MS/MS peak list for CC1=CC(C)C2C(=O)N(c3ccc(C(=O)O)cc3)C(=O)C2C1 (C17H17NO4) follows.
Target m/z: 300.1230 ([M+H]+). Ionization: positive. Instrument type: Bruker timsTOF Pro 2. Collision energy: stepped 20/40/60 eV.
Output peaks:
67.054 43 C5H7+
77.039 41 C6H5+
79.054 37 C6H7+
81.071 29 C6H9+
91.055 92 C7H7+
105.070 27 C8H9+
107.085 120 C8H11+
109.102 999 C8H13+
116.050 72 C8H6N+
128.050 84 C9H6N+
132.043 20 C8H6NO+
146.061 92 C9H8NO+
164.034 24 C8H6NO3+
174.057 41 C10H8NO2+
200.034 81 C11H6NO3+
218.045 53 C11H8NO4+
230.078 30
300.124 223 C17H18NO4+
Ion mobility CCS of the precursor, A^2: 170.0
